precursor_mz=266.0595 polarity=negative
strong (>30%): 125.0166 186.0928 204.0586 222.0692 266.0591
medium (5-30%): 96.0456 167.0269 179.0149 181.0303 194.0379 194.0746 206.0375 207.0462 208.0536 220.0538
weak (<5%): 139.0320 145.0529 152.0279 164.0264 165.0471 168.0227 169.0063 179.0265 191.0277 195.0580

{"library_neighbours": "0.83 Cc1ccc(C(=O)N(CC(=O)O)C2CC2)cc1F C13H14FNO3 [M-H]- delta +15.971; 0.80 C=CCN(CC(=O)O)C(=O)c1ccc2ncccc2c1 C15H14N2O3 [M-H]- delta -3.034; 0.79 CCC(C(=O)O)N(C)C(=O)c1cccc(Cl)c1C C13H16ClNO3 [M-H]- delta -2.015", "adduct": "[M-H]-", "formula": "C13H14ClNO3", "neutral_losses": "CO2 (carbon dioxide) to 222.0692", "groups": "carboxylic acid; amide; benzene ring; aryl chloride", "smiles": "C=CCN(CC(=O)O)C(=O)c1ccc(Cl)c(C)c1", "instrument": "Bruker timsTOF Pro 2", "collision_energy": "20 eV", "ccs": "162.7"}
